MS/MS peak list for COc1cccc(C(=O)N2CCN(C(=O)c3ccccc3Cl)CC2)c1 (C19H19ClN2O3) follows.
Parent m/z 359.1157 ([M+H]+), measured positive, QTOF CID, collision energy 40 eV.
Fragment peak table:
Strong: [107.0500 [C7H7O+] / 135.0449 [C8H7O2+] / 138.9953 [C7H4ClO+]]
Medium: [77.0390 [C6H5+] / 92.0262 / 111.0005 [C6H4Cl+]]
